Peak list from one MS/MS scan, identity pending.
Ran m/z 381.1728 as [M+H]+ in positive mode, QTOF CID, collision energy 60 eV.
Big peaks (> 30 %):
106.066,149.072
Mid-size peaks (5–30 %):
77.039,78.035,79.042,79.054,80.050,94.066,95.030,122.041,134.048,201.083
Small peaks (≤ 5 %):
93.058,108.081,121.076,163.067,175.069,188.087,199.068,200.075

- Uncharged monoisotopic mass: 380.1649
- From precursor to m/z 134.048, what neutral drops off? C14H16FN2O
- Which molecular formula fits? C21H21FN4O2
- Anyone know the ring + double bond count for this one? 13
- Please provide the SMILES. CC(NC(=O)C1CCOC1c1cnn(-c2ccccc2F)c1)c1cccnc1
